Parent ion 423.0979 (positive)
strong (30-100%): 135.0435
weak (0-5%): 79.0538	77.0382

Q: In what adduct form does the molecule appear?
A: [M+H]+
Q: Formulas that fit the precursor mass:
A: C13H21Cl2N8O2P (+1.0 ppm), C17H24ClFN2O3S2 (+1.3 ppm), C20H17F3N2O3S (-1.4 ppm), C16H29Cl2FO3S2 (-3.1 ppm), C20H15ClF4N4 (-3.6 ppm); 135 CHNOPSFCl formulas within 5 ppm
Q: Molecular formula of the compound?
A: C20H17F3N2O3S
Q: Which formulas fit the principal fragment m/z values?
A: 135.0435 C8H7O2+, 77.0382 C6H5+
Q: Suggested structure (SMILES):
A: OCc1cnc(SCc2cccc(C(F)(F)F)c2)n1Cc1ccc2c(c1)OCO2
Q: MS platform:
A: Orbitrap ID-X
Q: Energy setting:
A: NCE 60%
